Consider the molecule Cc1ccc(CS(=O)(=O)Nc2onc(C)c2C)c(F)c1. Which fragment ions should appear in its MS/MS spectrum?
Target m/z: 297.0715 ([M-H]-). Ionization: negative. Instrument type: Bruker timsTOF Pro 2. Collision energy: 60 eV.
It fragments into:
(63.9619 17)  (77.0378 6)  (78.9730 56)  (81.0447 9)  (95.0240 9)  (106.0657 100)  (109.0398 75)  (109.0474 10)  (110.0525 7)
